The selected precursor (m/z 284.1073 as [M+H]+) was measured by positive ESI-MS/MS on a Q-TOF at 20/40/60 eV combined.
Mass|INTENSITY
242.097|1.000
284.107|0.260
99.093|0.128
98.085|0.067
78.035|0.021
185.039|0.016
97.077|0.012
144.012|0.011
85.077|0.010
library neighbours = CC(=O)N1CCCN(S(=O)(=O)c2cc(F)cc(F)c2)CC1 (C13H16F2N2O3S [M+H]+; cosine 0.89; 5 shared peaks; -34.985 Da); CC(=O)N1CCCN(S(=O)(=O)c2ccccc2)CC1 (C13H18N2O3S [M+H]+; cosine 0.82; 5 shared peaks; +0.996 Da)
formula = C12H17N3O3S
precursor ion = C12H18N3O3S+
smiles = CC(=O)N1CCCN(S(=O)(=O)c2cccnc2)CC1
